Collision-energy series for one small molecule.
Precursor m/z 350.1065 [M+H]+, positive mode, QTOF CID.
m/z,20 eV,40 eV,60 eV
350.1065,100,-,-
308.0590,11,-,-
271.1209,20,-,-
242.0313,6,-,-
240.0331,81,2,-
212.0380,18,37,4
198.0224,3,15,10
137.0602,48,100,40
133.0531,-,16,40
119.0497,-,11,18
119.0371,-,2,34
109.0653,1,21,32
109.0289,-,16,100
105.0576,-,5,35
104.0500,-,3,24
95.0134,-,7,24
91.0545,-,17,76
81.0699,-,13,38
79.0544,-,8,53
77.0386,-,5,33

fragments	308.0590 C14H14NO5S+; 271.1209 C16H17NO3+; 240.0331 C10H10NO4S+; 212.0380 C9H10NO3S+; 198.0224 C8H8NO3S+; 137.0602 C8H9O2+; 133.0531 C8H7NO+; 119.0497 C8H7O+
formula	C17H19NO5S
name	6-methanesulfonyl-4-[3-(propan-2-yl)furan-2-carbonyl]-3,4-dihydro-2H-1,4-benzoxazine
smiles	CS(=O)(=O)c1ccc2c(c1)N(C(=O)c1occc1C(C)C)CCO2
